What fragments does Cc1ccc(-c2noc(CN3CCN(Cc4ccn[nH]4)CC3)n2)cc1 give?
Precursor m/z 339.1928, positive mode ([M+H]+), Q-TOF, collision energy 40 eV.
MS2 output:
81.046,"23" C4H5N2+; 83.061,"37" C4H7N2+; 85.077,"25" C4H9N2+; 97.077,"54" C5H9N2+; 98.085,"999" C5H10N2+; 136.087,"38" C7H10N3+; 164.106,"64"; 179.130,"270" C9H15N4+
